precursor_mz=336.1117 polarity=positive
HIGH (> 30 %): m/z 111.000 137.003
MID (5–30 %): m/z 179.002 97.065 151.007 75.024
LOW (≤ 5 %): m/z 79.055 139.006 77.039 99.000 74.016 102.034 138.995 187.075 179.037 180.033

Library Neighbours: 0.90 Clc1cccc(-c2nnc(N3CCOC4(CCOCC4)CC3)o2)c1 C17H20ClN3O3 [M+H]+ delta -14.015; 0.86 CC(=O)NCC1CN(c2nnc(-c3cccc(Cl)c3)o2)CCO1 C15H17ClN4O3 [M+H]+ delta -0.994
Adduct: [M+H]+
Neutral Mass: 335.1037
Formula: C16H18ClN3O3
Fragments: 179.002 C8H4ClN2O+; 111.000 C6H4Cl+; 97.065 C6H9O+
Smiles: C1CCC2(CO1)CN(c1nnc(-c3cccc(Cl)c3)o1)CCO2
Instrument: Bruker timsTOF Pro 2
Collision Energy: 60 eV
Ccs: 177.8
